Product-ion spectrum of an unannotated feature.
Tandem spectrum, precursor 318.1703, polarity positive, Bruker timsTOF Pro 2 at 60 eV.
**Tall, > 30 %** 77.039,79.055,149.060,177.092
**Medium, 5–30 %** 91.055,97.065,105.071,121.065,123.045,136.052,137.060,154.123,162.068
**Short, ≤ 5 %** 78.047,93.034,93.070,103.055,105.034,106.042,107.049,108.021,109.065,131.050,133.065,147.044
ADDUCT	[M+H]+
FORMULA	C18H23NO4
GROUPS	amide; benzene ring
SMILES	CC(C)(C(=O)NC1CC2CCC1O2)c1ccc2c(c1)OCCO2
